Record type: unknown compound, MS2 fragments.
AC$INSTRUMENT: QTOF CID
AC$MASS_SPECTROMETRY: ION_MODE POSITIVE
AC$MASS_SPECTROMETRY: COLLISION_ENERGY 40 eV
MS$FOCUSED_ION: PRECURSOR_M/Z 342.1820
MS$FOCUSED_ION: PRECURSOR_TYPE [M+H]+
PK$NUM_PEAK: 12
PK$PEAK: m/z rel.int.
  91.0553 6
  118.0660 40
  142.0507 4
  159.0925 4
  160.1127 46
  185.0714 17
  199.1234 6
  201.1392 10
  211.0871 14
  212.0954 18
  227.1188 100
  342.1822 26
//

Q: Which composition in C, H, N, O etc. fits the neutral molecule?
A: C19H23N3O3
Q: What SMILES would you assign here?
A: Cc1ccc(-n2ncc(C(=O)N3CCC(C(=O)O)C3)c2C(C)C)cc1
